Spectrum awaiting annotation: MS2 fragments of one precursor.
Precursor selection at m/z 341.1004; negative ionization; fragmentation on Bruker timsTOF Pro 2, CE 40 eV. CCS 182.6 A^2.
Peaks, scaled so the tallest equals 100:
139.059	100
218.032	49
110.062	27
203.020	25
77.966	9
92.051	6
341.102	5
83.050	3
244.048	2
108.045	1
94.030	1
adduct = [M-H]-
formula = C15H22N2O3S2
groups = sulfonamide, thiophene
smiles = c1(C)onc(C)c1CCNS(=O)(=O)c1ccc(C(C)(C)C)s1
